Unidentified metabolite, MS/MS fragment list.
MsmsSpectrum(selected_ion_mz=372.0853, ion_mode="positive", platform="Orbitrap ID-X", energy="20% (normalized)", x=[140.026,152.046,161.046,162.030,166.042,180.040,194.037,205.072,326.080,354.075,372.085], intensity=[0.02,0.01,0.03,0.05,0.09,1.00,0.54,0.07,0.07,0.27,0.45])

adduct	[M+H]+
neutral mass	371.0785
precursor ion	C17H15ClN5O3+
fragments	354.075 C17H13ClN5O2+; 194.037 C10H9ClNO+; 166.042 C9H9ClN+
neutral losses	H2O (water) to 354.075
formula	C17H14ClN5O3
rdbe	13
groups	amide, lactam, benzene ring, pyridine, imidazole, aryl chloride
smiles	O=C(NC1CCN(c2cccc(Cl)c2)C1=O)c1ccc2[nH]c(=O)[nH]c2n1
